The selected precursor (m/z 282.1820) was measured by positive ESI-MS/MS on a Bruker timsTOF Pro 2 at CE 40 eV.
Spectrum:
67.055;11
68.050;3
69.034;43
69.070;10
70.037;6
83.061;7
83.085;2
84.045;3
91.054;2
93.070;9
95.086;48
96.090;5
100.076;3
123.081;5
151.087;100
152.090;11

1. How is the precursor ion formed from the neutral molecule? [M+H]+
2. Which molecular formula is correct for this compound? C14H23N3O3
3. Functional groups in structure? amide
4. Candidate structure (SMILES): CC(=O)NC(C)(C)c1noc(C2CCOC2C(C)C)n1
